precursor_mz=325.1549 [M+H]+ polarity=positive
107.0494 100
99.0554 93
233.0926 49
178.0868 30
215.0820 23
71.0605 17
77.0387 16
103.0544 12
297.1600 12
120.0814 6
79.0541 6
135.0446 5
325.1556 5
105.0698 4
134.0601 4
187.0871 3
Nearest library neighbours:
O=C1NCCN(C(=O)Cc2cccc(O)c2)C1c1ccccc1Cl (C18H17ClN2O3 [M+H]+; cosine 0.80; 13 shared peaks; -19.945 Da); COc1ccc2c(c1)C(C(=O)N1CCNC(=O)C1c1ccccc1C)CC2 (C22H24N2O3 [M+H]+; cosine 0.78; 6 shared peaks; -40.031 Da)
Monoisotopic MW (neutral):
324.1474
Which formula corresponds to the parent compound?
C19H20N2O3
Notable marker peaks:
77.0387 = phenyl
Propose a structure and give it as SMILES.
Cc1ccccc1C1C(=O)NCCN1C(=O)Cc1cccc(O)c1
Instrument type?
Bruker timsTOF Pro 2
Collision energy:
stepped 20/40/60 eV
Collision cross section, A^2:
177.9
